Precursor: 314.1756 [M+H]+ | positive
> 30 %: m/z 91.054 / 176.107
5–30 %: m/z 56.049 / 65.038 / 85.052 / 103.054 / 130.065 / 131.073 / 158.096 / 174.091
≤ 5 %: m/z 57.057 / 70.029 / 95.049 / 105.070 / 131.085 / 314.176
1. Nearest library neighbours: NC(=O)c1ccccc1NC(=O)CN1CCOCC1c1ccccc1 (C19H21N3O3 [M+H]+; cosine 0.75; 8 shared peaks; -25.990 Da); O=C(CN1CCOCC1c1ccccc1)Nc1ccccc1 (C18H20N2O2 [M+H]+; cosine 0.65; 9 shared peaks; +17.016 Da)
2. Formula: C19H23NO3
3. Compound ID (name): Reboxetine
4. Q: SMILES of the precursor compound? CCOc1ccccc1OC(c1ccccc1)C1CNCCO1
5. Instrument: Orbitrap ID-X, MSn scans merged into one pseudo-MS2
6. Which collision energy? stepped or merged NCE 15/20/40/60
